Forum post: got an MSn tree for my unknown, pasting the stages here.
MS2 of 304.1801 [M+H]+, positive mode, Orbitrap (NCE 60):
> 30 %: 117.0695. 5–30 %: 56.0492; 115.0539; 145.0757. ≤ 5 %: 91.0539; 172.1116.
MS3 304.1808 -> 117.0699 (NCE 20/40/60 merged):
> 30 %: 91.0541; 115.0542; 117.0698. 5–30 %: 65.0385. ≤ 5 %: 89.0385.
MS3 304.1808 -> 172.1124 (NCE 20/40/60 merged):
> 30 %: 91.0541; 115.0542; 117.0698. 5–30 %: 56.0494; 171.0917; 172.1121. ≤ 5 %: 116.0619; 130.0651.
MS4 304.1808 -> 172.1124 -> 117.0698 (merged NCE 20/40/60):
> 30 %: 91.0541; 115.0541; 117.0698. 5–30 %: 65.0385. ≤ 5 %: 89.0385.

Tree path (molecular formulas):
C20H22N3+ -(C11H13N3)-> C9H9+
C20H22N3+ -(C8H8N2)-> C12H14N+ -(C3H5N)-> C9H9+
formula	C20H21N3
smiles	Cc1nc2ccccc2n1C1CN(C2Cc3ccccc3C2)C1
